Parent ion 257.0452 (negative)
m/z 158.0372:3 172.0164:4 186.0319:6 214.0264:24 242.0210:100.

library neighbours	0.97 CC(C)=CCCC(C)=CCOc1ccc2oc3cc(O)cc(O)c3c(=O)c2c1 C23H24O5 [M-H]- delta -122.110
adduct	[M-H]-
candidate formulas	C14H10O5 (-1.3 ppm), C5H12F2N6S2 (-3.2 ppm), C7H16ClN2O4P (-4.4 ppm); 18 CHNOPSFCl formulas within 5 ppm
formula	C14H10O5
precursor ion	C14H9O5-
fragments	242.0210 C13H6O5-; 214.0264 C12H6O4-
class	1-benzopyrans
smiles	COc1cc(O)cc2oc3cc(O)ccc3c(=O)c12
instrument	Orbitrap ID-X
collision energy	NCE 45
